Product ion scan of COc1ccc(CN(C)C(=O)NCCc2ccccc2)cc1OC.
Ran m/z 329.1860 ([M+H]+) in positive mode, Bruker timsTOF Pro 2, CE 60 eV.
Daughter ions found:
90.047 (15) | 91.055 (18) | 106.042 (17) | 107.050 (100) | 108.057 (30)
135.045 (32) | 136.052 (11) | 151.076 (92)
